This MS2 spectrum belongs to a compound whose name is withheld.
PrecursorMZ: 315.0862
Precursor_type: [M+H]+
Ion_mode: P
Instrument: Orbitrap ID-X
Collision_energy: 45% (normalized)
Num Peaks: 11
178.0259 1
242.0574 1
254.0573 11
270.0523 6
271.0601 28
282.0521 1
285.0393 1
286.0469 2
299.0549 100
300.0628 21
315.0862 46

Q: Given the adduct [M+H]+, what is the neutral mass? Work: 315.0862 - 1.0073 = 314.0789 Da.
5 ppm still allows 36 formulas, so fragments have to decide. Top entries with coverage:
C15H16F2O3S +0.3 ppm, 100%
C17H14O6 -0.4 ppm, 100%
C8H16FN4O6P -0.7 ppm, 100%
C9H16ClFN4O5 -1.3 ppm, 99%
Parsimony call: C17H14O6 (-0.4 ppm, RDBE 11) beats C15H16F2O3S, which covers the fragments equally but needs more heteroatom kinds.
Proposed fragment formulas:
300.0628 C16H12O6+, loss of a methyl radical (CH3)
299.0549 C16H11O6+, loss of CH4
271.0601 C15H11O5+, loss of C2H4O
270.0523 C15H10O5+, loss of C2H5O
254.0573 C15H10O4+, loss of C2H5O2
Origin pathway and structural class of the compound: Shikimates and Phenylpropanoids; Flavonoids
The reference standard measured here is Velutin, C17H14O6, COc1cc(O)c2c(=O)cc(-c3ccc(O)c(OC)c3)oc2c1.
